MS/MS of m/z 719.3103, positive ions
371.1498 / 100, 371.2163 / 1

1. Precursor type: [2M+Na]+
2. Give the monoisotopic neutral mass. 348.1598
3. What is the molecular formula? C17H21FN4O3
4. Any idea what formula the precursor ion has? C34H42F2N8NaO6+
5. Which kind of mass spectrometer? Bruker timsTOF Pro 2
6. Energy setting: 60 eV
7. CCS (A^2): 260.6
